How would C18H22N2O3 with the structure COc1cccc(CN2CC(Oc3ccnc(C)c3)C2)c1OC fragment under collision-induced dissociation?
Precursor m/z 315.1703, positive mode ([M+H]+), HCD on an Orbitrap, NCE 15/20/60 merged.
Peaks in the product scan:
91.054 2 (C7H7+), 107.049 6 (C7H7O+), 108.057 4 (C7H8O+), 151.075 100 (C9H11O2+), 206.118 7 (C12H16NO2+), 315.170 4 (C18H23N2O3+)
